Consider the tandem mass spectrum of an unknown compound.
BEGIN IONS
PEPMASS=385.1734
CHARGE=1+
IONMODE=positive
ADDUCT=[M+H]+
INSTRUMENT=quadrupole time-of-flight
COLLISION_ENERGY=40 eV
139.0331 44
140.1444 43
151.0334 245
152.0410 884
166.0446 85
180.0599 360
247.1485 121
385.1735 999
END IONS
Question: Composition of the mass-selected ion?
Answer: C17H29N4O2S2+
Question: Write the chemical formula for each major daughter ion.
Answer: 180.0599 C8H10N3S+, 152.0410 C7H8N2S+, 151.0334 C7H7N2S+
Question: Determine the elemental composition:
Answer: C17H28N4O2S2
Question: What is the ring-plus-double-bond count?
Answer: 6
Question: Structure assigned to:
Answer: 4-tert-butyl-N-methyl-N-({6-methylimidazo[2,1-b][1,3]thiazol-5-yl}methyl)piperidine-1-sulfonamide
Question: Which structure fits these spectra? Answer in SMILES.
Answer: Cc1nc2sccn2c1CN(C)S(=O)(=O)N1CCC(C(C)(C)C)CC1
